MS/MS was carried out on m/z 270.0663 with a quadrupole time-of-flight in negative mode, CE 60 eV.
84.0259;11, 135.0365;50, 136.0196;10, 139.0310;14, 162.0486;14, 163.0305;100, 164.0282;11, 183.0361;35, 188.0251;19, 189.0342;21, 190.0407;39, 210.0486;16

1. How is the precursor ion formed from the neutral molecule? [M-H]-
2. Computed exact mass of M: 271.0733
3. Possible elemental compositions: C12H9F4N3 (+1.2 ppm), C17H9N3O (-3.6 ppm), C10H14N3O4P (+5.1 ppm), C14H10FN3O2 (-7.9 ppm); 26 CHNOPSFCl formulas within 10 ppm
4. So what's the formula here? C12H9F4N3
5. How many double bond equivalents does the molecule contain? 8
6. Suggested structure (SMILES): N(c1ncnc2ccc(F)cc12)C1CC1C(F)(F)F
7. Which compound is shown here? 6-fluoro-N-[(1R,2R)-2-(trifluoromethyl)cyclopropyl]quinazolin-4-amine
